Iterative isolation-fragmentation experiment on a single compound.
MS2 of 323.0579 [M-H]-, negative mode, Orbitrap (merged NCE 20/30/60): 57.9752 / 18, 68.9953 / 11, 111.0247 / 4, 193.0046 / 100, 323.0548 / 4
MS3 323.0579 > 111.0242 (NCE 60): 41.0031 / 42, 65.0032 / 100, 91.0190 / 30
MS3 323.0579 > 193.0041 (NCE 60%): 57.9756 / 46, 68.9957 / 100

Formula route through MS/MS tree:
C14H10F3N4S- -(C8H6N2)-> C6H4F3N2S-
{"formula": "C14H11F3N4S", "smiles": "Cc1cc(C(F)(F)F)nc(SCc2nc3ccccc3[nH]2)n1"}
